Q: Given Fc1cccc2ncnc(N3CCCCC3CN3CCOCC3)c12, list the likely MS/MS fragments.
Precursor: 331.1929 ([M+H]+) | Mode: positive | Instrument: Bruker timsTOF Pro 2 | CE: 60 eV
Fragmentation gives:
mz,intensity
77.039,114
79.055,175
81.070,159
84.080,68
100.076,269
147.036,329
148.044,114
149.052,491
158.072,70
164.063,206
172.086,85
176.061,133
188.063,999
202.078,289
212.119,69
244.125,313
